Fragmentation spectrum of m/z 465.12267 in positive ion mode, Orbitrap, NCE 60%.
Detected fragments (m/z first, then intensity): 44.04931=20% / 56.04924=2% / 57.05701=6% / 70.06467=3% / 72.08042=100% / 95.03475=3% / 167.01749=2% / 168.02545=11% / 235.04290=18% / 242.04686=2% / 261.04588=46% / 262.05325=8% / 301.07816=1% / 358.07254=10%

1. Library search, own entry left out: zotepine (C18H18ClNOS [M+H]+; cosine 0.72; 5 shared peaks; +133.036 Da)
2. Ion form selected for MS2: [M+H]+
3. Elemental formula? C18H18ClF5N6O
4. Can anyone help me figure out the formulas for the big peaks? 262.05325 C11H6F2N5O+, 72.08042 C4H10N+, 44.04931 C2H6N+
5. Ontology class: Pyrimidines and pyrimidine derivatives
6. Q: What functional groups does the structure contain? secondary amine, benzene ring, pyrimidine, trifluoromethyl, aryl fluoride, aryl chloride
7. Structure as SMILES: CNCCCOc1cc(F)c(-c2c(Cl)nc3ncnn3c2NC(C)C(F)(F)F)c(F)c1
8. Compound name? Cevipabulin
